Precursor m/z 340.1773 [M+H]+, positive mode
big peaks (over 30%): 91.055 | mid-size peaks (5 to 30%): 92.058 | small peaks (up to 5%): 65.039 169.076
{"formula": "C18H21N5O2", "fragments": "91.055 C7H7+", "diagnostic_ions": "91.055 = benzyl/tropylium", "groups": "tertiary amine; benzene ring; morpholine; imidazole", "smiles": "Cc1noc(C2COCCN2Cc2nccn2Cc2ccccc2)n1", "instrument": "Bruker timsTOF Pro 2", "collision_energy": "60 eV", "ccs": "178.8"}
